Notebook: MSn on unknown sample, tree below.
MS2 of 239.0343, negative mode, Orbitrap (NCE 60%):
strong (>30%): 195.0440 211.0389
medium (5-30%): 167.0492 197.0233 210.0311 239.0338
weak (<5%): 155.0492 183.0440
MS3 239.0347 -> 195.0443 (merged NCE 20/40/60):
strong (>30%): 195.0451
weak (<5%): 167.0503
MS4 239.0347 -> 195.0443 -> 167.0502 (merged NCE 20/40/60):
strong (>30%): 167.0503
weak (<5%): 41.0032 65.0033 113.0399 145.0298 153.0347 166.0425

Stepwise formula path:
C14H7O4- -(CO2)-> C13H7O2- -(CO)-> C12H7O-
Adduct: [M-H]-
Formula: C14H8O4
Class: Anthracenes
Smiles: c12ccccc1C(=O)c1c(O)cc(O)cc1C2=O
Name: Xanthopurpurin
Main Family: Rubiaceae
